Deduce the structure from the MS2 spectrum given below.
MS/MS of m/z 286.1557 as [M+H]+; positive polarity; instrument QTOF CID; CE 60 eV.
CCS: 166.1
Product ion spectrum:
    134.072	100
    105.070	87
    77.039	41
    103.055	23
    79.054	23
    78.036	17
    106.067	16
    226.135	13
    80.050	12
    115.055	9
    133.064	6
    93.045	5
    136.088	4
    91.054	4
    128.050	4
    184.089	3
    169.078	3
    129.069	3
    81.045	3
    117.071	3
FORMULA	C16H19N3O2
SMILES	COC(=O)C1CCn2c(Cc3ccccc3C)nnc2C1
